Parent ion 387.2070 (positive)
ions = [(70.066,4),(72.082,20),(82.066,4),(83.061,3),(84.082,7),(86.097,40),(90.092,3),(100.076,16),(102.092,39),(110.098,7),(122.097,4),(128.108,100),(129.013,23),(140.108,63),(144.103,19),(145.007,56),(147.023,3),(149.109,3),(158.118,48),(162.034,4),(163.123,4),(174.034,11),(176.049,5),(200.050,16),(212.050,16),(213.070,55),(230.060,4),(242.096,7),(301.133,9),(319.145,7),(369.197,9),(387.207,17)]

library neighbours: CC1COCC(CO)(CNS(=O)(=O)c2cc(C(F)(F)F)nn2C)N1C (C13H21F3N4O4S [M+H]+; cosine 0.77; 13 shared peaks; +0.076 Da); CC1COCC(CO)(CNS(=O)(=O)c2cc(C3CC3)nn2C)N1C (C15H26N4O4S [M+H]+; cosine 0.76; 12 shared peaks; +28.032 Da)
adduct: [M+H]+
neutral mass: 386.1988
candidate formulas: C17H30N4O4S (+2.5 ppm), C15H33ClFN4O2P (-4.3 ppm), C17H33ClF2N2OS (+7.0 ppm), C14H32Cl2N6O2 (+8.7 ppm), C13H32ClN6O3P (+9.1 ppm); 76 CHNOPSFCl formulas within 10 ppm
formula: C17H30N4O4S
rdbe: 5
smiles: Cc1cc(S(=O)(=O)NCC2(CO)COCC(C)N2C)n(C2CCCC2)n1
instrument: Bruker timsTOF Pro 2
collision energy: 40 eV
ccs: 196.9
